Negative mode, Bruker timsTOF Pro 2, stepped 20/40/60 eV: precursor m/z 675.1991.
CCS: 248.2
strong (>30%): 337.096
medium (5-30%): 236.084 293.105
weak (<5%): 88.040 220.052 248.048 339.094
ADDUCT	[2M-H]-
FORMULA	C16H19ClN2O4
PRECURSOR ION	C32H37Cl2N4O8-
SMILES	CN(CC(=O)O)C(=O)C1CCC(=O)N(C)C1c1cccc(Cl)c1
